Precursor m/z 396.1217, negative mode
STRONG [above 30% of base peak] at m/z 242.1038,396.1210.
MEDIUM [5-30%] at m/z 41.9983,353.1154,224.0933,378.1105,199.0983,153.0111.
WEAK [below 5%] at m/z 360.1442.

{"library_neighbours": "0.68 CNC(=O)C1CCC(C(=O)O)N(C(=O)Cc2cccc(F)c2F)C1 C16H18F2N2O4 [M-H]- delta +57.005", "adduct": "[M-H]-", "formula": "C20H20ClN5O2", "diagnostic_ions": "41.9983 = cyanate", "smiles": "NC(=O)c1cnc(NCCc2ccc(O)c(Cl)c2)nc1NCc1ccccc1", "instrument": "Orbitrap ID-X", "collision_energy": "30% (normalized)"}
